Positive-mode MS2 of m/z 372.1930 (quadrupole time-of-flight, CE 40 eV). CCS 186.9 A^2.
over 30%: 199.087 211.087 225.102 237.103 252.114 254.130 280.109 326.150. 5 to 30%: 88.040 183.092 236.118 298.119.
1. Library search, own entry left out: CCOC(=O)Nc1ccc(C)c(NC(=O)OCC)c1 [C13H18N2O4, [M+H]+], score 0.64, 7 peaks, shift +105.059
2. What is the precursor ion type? [M+H]+
3. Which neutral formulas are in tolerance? C20H25N3O4 (+3.3 ppm), C15H34ClN3OS2 (+6.8 ppm), C14H30FN3O5S (-8.9 ppm); 58 CHNOPSFCl formulas within 10 ppm
4. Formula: C20H25N3O4
5. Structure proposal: CCOC(=O)c1c(N2CCN(C(=O)OCC)CC2)nc2ccccc2c1C
